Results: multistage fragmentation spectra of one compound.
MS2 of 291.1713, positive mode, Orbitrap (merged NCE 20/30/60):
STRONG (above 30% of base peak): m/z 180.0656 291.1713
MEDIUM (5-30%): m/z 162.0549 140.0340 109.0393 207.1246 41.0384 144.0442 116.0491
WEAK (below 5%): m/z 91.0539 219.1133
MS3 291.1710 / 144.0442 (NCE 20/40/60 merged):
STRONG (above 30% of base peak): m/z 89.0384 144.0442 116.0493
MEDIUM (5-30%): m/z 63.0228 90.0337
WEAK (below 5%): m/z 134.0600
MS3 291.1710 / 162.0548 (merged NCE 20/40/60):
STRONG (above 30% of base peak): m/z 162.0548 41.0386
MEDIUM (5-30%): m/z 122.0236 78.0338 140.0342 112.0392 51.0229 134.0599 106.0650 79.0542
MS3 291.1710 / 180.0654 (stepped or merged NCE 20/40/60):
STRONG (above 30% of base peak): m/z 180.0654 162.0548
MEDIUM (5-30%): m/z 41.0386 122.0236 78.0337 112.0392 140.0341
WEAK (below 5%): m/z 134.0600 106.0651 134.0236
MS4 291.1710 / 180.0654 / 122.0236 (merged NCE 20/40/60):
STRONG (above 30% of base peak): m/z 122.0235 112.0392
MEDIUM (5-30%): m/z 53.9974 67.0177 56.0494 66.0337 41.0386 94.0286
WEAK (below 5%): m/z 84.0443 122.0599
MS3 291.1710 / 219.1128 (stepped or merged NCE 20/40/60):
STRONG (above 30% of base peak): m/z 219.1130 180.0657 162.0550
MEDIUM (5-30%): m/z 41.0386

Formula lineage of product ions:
C16H23N2O3+, minus C7H17NO2 gives C9H6NO+
C16H23N2O3+, minus C7H15NO gives C9H8NO2+
C16H23N2O3+, minus C4H8O gives C12H15N2O2+
Give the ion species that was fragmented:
[M+H]+
Give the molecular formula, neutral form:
C16H22N2O3
Compound:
1-cyclopropyl-3-(2,3,6-trimethylmorpholine-4-carbonyl)-1,2-dihydropyridin-2-one
In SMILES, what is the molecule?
CC1CN(C(=O)c2cccn(C3CC3)c2=O)C(C)C(C)O1
